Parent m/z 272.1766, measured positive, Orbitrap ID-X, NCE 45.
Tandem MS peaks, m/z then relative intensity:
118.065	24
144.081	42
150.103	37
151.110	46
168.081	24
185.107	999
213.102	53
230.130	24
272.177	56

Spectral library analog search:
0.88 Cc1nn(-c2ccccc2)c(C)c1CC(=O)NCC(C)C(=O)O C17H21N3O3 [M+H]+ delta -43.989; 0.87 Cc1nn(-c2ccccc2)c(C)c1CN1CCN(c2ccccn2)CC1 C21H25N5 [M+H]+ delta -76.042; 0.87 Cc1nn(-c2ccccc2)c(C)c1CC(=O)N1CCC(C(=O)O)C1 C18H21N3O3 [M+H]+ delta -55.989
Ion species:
[M+H]+
From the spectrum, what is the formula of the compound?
C16H21N3O
Formula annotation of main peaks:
213.102 C13H13N2O+; 185.107 C12H13N2+; 151.110 C8H13N3+; 150.103 C8H12N3+
Structure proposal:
Cc1nn(-c2ccccc2)c(C)c1CC(=O)NC(C)C
